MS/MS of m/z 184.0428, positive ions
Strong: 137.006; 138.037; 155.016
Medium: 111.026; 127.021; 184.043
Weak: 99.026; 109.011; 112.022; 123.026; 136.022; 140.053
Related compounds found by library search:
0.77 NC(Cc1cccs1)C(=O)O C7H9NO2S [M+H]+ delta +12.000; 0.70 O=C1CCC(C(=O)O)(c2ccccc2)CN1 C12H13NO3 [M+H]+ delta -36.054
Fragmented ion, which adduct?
[M+H]+
Provide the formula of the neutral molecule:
C8H9NO2S
Can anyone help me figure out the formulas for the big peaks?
155.016 C7H7O2S+, 138.037 C7H8NS+, 137.006 C7H5OS+, 127.021 C6H7OS+, 111.026 C6H7S+, 109.011 C6H5S+, 99.026 C5H7S+
Inferred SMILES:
O=C(O)C1NCCc2sccc21
Instrument:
Orbitrap ID-X
Energy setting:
NCE 30%
